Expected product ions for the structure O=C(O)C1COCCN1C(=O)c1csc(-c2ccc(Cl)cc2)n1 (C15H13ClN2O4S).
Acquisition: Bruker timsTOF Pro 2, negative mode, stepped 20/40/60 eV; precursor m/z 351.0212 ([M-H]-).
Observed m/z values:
170.0277 6
193.9833 100
219.9989 4
237.9732 65
277.0204 3
307.0308 55
351.0198 18
